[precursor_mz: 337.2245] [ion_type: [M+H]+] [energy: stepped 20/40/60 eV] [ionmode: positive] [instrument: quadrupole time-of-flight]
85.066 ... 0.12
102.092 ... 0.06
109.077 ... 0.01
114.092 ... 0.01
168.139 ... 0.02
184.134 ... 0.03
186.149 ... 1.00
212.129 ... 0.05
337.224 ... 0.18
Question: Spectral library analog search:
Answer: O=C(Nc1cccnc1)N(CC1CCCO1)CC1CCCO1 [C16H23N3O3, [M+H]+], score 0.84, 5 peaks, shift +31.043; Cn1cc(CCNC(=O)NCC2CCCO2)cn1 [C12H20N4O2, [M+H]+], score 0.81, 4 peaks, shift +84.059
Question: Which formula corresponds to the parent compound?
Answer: C17H28N4O3
Question: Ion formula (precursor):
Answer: C17H29N4O3+
Question: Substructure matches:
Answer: urea; pyrazole
Question: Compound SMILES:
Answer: C1(CN(CC2CCCO2)C(=O)NCCc2cnn(C)c2)CCCO1
